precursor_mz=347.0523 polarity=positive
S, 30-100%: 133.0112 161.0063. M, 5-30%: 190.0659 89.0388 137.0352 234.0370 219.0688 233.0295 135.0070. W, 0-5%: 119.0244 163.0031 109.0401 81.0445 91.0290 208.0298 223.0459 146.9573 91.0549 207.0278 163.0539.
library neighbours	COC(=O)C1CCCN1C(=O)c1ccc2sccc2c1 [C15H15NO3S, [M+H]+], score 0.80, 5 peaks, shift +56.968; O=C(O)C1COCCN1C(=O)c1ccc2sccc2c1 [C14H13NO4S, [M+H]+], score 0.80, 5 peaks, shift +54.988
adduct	[M+H]+
formula	C16H14N2O3S2
groups	amide, sulfonamide, benzene ring, thiophene
smiles	CNS(=O)(=O)c1cccc(NC(=O)c2ccc3sccc3c2)c1
instrument	Bruker timsTOF Pro 2
collision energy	60 eV
ccs	185.6
